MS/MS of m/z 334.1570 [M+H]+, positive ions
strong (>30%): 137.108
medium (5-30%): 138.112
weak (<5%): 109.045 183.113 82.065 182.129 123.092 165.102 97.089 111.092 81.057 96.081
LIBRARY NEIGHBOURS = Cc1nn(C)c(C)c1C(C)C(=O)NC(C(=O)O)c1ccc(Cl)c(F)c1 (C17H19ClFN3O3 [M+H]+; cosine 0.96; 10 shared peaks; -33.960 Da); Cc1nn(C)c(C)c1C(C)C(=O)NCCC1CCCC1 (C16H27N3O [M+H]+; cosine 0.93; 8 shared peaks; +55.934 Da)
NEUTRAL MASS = 333.1489
FORMULA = C17H20FN3O3
DIAGNOSTIC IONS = 109.045 = fluorobenzyl
GROUPS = carboxylic acid, amide, benzene ring, pyrazole, aryl fluoride
SMILES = Cc1nn(C)c(C)c1C(C)C(=O)NC(C(=O)O)c1ccccc1F
INSTRUMENT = Bruker timsTOF Pro 2
COLLISION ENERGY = 40 eV
CCS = 179.8
